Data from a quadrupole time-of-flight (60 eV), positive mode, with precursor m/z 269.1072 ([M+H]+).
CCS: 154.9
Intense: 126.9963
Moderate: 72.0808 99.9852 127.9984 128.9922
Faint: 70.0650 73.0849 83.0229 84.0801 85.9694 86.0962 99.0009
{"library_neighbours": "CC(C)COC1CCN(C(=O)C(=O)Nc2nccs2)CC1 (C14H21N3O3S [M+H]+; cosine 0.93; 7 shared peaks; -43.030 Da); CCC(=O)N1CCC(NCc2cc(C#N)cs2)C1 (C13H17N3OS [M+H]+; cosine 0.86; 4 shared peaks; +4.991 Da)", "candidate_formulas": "C12H22Cl2O2 (+0.9 ppm), C11H22ClO3P (+1.5 ppm), C11H16N4O2S (+2.0 ppm), C9H18FN2O4P (+4.1 ppm), C16H13FN2O (-4.7 ppm); 21 CHNOPSFCl formulas within 10 ppm", "formula": "C11H16N4O2S", "groups": "lactam; urea; thiazole", "smiles": "CCN1CCCN(C(=O)Nc2nccs2)CC1=O"}
